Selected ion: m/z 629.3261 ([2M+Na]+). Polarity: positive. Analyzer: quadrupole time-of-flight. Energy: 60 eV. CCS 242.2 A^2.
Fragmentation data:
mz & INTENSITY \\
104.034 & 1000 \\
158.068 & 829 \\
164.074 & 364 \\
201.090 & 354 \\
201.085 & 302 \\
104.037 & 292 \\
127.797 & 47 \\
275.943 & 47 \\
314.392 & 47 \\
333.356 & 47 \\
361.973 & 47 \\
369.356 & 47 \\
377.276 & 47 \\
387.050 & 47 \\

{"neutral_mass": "303.1695", "formula": "C15H21N5O2", "precursor_ion": "C30H42N10NaO4+", "smiles": "Cc1nn(C)c(C)c1OCC(=O)N1CCCC1c1ncc[nH]1"}
